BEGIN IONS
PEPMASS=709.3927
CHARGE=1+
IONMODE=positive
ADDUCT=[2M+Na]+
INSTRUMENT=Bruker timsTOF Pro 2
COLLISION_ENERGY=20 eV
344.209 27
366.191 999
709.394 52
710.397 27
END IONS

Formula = C18H25N5O2
Fragments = 366.191 C18H25N5NaO2+
